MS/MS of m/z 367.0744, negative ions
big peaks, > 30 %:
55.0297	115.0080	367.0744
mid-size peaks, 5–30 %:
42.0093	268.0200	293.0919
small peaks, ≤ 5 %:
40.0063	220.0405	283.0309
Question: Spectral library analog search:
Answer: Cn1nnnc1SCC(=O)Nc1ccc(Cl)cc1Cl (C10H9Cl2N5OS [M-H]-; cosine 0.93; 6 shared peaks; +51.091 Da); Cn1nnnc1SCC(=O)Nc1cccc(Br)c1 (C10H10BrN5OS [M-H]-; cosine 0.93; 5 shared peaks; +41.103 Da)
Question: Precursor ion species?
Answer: [M-H]-
Question: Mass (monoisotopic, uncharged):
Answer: 368.0822
Question: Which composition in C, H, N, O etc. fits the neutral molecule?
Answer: C14H17ClN6O2S
Question: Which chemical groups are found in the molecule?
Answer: amide; aniline nitrogen; thioether; benzene ring; morpholine; aryl chloride
Question: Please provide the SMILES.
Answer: Cn1nnnc1SCC(=O)Nc1cc(Cl)ccc1N1CCOCC1
Question: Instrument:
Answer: Orbitrap ID-X
Question: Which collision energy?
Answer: NCE 20/30/60 merged
